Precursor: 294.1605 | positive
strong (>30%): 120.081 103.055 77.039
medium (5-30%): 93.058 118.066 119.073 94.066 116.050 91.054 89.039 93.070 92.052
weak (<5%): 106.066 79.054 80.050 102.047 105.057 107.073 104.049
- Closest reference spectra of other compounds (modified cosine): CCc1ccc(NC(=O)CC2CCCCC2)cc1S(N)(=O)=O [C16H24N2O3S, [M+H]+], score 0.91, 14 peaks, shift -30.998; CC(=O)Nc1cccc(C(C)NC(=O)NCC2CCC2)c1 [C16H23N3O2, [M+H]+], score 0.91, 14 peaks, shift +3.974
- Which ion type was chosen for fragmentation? [M+H]+
- State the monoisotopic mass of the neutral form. 293.1528
- Formula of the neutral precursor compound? C18H19N3O
- Give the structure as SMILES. CC(=O)Nc1ccc(CCNCc2ccc(C#N)cc2)cc1
- MS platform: Bruker timsTOF Pro 2
- CE: 60 eV
- CCS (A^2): 173.2
